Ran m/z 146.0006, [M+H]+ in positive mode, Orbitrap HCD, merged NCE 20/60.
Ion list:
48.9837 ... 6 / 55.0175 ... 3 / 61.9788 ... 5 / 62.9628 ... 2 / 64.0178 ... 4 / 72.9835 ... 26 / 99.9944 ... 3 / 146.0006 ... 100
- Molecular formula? C5H4ClNO2
- In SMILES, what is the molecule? O=c1cc(O)c(Cl)c[nH]1
- Chemical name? Gimeracil
